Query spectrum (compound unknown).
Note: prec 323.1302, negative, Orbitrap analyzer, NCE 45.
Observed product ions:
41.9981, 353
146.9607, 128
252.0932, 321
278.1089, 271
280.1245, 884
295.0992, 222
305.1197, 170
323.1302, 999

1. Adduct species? [M-H]-
2. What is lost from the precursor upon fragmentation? CHNO (isocyanic acid) to 280.1245
3. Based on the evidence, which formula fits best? C18H17FN4O
4. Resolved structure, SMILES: NC(=O)c1cccc2[nH]c(-c3ccc(C4CCCN4)cc3F)nc12
